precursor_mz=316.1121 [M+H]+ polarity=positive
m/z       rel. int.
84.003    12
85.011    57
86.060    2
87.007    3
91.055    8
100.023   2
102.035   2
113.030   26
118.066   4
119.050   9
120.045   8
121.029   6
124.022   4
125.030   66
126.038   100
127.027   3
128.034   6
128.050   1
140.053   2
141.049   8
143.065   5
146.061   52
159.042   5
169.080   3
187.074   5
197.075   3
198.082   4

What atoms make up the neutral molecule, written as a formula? C16H17N3O2S. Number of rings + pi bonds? 10. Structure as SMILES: Cc1nc(CCNC(=O)C(C)Oc2ccccc2C#N)cs1. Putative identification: 2-(2-cyanophenoxy)-N-[2-(2-methyl-1,3-thiazol-4-yl)ethyl]propanamide. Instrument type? Bruker timsTOF Pro 2. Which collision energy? 40 eV. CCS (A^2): 169.8.
